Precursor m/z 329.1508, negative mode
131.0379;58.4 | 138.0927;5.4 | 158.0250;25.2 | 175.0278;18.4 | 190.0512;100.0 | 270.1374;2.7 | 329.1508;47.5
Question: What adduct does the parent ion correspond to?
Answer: [M-H]-
Question: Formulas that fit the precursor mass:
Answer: C18H22N2O4 (+0.4 ppm), C16H24F2N2OS (+1.0 ppm), C15H26ClF3O2 (+2.2 ppm), C13H23ClN6O2 (+3.0 ppm); 23 CHNOPSFCl formulas within 5 ppm
Question: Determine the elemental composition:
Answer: C18H22N2O4
Question: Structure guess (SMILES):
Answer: N(C(=O)CCC1CCNCC1)c1ccc2oc(C(=O)OC)cc2c1
Question: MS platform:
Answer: Orbitrap ID-X
Question: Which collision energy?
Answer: 45% (normalized)
